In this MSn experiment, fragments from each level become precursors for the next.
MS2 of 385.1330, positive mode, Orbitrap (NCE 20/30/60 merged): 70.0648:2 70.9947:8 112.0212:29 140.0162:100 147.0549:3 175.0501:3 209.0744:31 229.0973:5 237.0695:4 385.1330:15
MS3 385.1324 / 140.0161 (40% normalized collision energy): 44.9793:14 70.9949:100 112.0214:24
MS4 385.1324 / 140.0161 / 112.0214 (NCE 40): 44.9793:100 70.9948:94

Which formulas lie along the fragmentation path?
C19H21N4O3S+, minus C13H15N3O2 gives C6H6NOS+, minus CO gives C5H6NS+
Precursor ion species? [M+H]+
Empirical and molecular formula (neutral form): C19H20N4O3S
Translate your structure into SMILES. COc1ccc(-c2noc(C3CCCN3C(=O)c3sc(C)nc3C)n2)cc1
Molecule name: 5-[1-(2,4-DIMETHYL-1,3-THIAZOLE-5-CARBONYL)PYRROLIDIN-2-YL]-3-(4-METHOXYPHENYL)-1,2,4-OXADIAZOLE
